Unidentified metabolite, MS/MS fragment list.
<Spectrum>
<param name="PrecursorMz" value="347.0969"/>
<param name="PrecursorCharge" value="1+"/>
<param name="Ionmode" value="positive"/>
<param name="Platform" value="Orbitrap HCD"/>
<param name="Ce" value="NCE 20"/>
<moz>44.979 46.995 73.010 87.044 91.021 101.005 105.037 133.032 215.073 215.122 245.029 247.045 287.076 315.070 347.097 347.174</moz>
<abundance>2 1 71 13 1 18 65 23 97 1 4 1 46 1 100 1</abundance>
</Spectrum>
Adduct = [M+H]+
Formula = C16H15FN4O2S
Smiles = O=C(OC)C(CC)Sc1ccc2nnc(-c3cccc(F)c3)n2n1
